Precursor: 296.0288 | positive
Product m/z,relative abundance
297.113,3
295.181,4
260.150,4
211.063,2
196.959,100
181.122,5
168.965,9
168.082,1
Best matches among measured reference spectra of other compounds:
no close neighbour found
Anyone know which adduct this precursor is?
[M+H-NH3]+
Neutral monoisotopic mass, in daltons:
312.0473
Elemental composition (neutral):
C13H17BrN2O2
What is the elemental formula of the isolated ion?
C13H15BrNO2+
Annotate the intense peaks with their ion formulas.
196.959 C8H6BrO+; 168.965 C7H6Br+
What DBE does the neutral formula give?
6
Elucidated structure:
Cc1c(Br)cccc1C(=O)NCC(C)(C)C(N)=O
Instrument:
Bruker timsTOF Pro 2
CE:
20 eV
CCS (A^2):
164.6
